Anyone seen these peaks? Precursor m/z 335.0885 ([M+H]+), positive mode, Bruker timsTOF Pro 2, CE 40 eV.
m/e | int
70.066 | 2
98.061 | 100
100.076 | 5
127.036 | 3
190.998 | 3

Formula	C13H16F2N2O4S
Groups	amide, sulfonamide, benzene ring, morpholine, aryl fluoride
Name	(2R,3S)-4-(2,4-difluoro-5-methylbenzenesulfonyl)-2-methylmorpholine-3-carboxamide
Smiles	Cc1cc(S(=O)(=O)N2CCOC(C)C2C(N)=O)c(F)cc1F
